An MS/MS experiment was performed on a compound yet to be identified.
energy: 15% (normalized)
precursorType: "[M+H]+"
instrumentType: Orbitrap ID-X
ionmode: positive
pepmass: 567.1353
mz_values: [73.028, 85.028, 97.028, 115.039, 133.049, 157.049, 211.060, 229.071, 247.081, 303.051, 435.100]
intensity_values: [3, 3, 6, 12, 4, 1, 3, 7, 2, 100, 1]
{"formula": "C25H26O15", "name": "Quercetin 3-xylosyl-(1->2)-alpha-L-arabinofuranoside", "smiles": "O=c1c(OC2OC(CO)C(O)C2OC2OCC(O)C(O)C2O)c(-c2ccc(O)c(O)c2)oc2cc(O)cc(O)c12"}
